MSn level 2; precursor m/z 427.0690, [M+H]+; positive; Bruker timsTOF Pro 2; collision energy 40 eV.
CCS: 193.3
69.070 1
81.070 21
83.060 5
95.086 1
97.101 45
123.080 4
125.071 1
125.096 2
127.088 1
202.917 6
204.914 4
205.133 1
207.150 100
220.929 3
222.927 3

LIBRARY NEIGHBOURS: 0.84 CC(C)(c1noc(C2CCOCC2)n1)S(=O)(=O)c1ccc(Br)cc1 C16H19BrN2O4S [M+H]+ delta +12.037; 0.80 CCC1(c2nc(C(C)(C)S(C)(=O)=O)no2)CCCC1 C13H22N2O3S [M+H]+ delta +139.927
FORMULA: C18H23BrN2O3S
GROUPS: sulfone; benzene ring; aryl bromide
SMILES: CC1CCC(Cc2nc(C(C)(C)S(=O)(=O)c3ccc(Br)cc3)no2)C1
